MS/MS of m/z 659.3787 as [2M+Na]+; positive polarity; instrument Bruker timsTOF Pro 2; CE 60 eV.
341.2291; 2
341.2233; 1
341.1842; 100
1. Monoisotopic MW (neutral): 318.1943
2. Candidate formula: C18H26N2O3
3. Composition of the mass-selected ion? C36H52N4NaO6+
4. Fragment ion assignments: 341.1842 C18H26N2NaO3+
